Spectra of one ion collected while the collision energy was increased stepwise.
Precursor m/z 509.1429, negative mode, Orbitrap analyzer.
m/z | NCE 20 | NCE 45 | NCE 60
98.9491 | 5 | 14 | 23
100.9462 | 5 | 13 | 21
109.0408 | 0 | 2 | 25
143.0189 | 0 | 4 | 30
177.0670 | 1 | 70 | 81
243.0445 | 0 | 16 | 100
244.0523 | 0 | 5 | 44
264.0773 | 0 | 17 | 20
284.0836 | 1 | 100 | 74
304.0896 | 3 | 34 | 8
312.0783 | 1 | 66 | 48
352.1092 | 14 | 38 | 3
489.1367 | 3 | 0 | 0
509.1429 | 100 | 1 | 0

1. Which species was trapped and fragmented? [M-H]-
2. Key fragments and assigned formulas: 304.0896 C18H11FN3O-, 284.0836 C15H11FN3O2-, 264.0773 C15H10N3O2-, 244.0523 C12H7FN3O2-, 177.0670 C9H9N2O2-, 109.0408 C5H5N2O-
3. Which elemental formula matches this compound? C26H21F3N4O4
4. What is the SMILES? C(=O)(Nc1ccc(F)cc1)C1(C(=O)Nc2cc(F)c(Oc3ccnc(NC(=O)C4CC4)c3)cc2F)CC1
5. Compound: Altiratinib
